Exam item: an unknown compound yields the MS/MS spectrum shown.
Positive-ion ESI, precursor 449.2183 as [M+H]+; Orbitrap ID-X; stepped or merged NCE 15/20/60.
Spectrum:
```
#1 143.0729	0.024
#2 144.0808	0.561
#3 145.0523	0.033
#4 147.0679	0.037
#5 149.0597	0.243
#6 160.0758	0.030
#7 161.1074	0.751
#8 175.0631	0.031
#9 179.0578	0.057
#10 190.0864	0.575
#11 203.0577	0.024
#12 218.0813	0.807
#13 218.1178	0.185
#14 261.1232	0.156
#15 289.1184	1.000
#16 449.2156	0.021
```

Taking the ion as [M+H]+, the neutral mass is 449.2183 - 1.0073 = 448.2110 Da.
5 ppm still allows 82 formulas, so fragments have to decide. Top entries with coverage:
C25H28N4O4 -0.1 ppm, 100%
C16H30FN8O4P -0.3 ppm, 100%
C22H32ClF3N2O2 +1.3 ppm, 100%
C22H29FN4O5 -2.6 ppm, 100%
Tied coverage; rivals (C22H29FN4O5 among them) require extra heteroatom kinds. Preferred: C25H28N4O4, -0.1 ppm, RDBE 14.
Fragments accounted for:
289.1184 C15H17N2O4+, loss of C10H12N2
218.0813 C12H12NO3+, loss of C13H17N3O
190.0864 C11H12NO2+, loss of C14H17N3O2
161.1074 C10H13N2+, loss of C15H16N2O4
144.0808 C10H10N+, loss of C15H19N3O4
The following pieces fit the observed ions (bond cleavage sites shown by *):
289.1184 *C(=O)C(C)NC(=O)c1cc2c(OC)ccc(OC)c2n1C
218.0813 *C(=O)c1cc2c(OC)ccc(OC)c2n1C
190.0864 *c1cc2c(OC)ccc(OC)c2n1C
161.1074 *NCCc1c[nH]c2ccccc12
Everything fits COc1ccc(OC)c2c1cc(C(=O)NC(C)C(=O)NCCc1c[nH]c3ccccc13)n2C, a C25H28N4O4 molecule.
The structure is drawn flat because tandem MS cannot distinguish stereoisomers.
